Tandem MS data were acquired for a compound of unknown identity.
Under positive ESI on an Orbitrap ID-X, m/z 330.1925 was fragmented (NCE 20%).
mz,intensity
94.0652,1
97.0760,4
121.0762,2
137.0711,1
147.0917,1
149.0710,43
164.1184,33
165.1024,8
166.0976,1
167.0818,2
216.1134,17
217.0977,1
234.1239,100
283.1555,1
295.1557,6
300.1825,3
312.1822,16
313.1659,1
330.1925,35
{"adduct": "[M+H]+", "formula": "C17H23N5O2", "smiles": "Cc1c(C2OCCC2NC(=O)c2ccnc(N(C)C)c2)cnn1C"}
